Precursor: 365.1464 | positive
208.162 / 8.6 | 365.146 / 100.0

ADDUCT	[M+Na]+
NEUTRAL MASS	342.1580
FORMULA	C19H22N2O4
INSTRUMENT	Orbitrap ID-X
COLLISION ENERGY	20% (normalized)
